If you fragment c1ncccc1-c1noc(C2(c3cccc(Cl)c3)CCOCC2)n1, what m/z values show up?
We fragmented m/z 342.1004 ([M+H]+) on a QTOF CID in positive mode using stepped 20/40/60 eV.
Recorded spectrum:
DOMINANT (over 30%): 105.0452 [C6H5N2+] 121.0401 [C6H5N2O+] 342.1013 [C18H17ClN3O2+]
MINOR (up to 5%): 78.0339 [C5H4N+] 79.0412 [C5H5N+] 120.0559 [C6H6N3+] 125.0154 [C7H6Cl+] 129.0705 [C10H9+] 130.0780 [C10H10+] 137.0153 [C8H6Cl+] 165.0469 [C10H10Cl+]
Ion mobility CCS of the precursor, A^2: 190.0
